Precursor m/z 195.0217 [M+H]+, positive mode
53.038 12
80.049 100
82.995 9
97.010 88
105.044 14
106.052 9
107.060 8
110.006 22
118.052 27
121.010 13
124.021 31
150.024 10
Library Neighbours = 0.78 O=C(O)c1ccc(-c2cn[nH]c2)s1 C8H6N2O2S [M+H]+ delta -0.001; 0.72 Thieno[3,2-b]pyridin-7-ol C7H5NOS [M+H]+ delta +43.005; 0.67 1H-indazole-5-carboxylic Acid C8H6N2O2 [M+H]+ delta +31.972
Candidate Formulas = C6H8FO4P (0.0 ppm), C7H8ClFO3 (-0.9 ppm), C5H4F2N2O4 (+2.6 ppm), C8H6N2O2S (-3.0 ppm), C10H7ClO2 (+5.0 ppm)
Formula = C8H6N2O2S
Fragments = 150.024 C7H6N2S+, 82.995 C4H3S+
Smiles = O=C(O)c1ccc(-c2ccn[nH]2)s1
Instrument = Orbitrap ID-X
Collision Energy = NCE 60
